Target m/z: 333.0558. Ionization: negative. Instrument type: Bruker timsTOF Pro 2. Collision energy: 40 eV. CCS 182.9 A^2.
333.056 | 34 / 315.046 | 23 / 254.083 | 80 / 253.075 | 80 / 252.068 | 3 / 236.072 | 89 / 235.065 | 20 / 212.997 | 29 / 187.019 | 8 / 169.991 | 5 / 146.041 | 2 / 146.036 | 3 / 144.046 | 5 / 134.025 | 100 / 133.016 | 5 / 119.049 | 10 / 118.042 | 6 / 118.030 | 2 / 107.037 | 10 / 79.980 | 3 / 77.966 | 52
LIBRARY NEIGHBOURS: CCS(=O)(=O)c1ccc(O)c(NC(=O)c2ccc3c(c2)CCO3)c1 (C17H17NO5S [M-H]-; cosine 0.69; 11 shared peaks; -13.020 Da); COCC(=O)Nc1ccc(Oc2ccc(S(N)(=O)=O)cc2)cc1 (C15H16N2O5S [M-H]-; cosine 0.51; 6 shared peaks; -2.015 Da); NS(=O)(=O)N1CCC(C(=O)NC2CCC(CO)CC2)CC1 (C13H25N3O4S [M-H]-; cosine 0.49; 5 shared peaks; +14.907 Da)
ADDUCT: [M-H]-
FORMULA: C15H14N2O5S
SMILES: NS(=O)(=O)c1ccc(O)c(NC(=O)c2ccc3c(c2)CCO3)c1
NAME: N-(2-hydroxy-5-sulfamoylphenyl)-2,3-dihydro-1-benzofuran-5-carboxamide
